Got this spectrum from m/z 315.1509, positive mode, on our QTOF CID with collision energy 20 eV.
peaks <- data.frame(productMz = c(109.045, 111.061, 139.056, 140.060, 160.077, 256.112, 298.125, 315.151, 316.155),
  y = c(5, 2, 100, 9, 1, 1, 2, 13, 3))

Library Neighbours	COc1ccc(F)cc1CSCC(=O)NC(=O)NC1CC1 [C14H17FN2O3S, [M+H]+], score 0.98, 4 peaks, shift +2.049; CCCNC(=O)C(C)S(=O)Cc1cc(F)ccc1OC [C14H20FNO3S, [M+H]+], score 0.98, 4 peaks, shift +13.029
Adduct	[M+H]+
Formula	C18H19FN2O2
Smiles	c1ccc2c(c1)C(CNCc1cc(F)ccc1OC)CC(=O)N2
